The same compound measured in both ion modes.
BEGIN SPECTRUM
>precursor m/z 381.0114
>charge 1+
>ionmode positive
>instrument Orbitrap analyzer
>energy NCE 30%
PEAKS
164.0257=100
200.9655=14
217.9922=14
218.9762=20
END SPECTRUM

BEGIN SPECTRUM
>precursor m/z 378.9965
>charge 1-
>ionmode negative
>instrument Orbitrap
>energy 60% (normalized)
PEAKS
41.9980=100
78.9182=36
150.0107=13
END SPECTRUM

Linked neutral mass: 380.0041 from 381.0114 as [M+H]+; 380.0038 from 378.9965 as [M-H]-
{"formula": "C15H14BrClN4O", "fragments": "from the [M-H]- precursor, 78.9182 Br-, 41.9980 CNO-", "smiles": "Cc1c(Br)c(C(=O)NCc2cc3cc(Cl)ccc3[nH]2)nn1C"}
